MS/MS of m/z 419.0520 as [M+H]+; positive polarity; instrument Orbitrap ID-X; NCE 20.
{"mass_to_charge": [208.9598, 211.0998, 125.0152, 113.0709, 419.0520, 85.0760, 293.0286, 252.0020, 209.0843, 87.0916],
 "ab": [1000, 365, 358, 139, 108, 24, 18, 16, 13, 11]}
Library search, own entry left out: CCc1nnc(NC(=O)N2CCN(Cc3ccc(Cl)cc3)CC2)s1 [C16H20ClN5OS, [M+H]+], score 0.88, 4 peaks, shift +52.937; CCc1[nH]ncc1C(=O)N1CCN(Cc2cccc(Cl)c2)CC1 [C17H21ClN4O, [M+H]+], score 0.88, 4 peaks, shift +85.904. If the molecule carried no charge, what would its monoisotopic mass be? 418.0448. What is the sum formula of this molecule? C20H20BrClN2O. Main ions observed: 211.0998 C11H16ClN2+; 208.9598 C9H6BrO+; 125.0152 C7H6Cl+; 113.0709 C5H9N2O+. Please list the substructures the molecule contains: amide; tertiary amine; benzene ring; piperazine; aryl chloride; aryl bromide. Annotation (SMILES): O=C(C=Cc1ccc(Br)cc1)N1CCN(Cc2ccc(Cl)cc2)CC1.
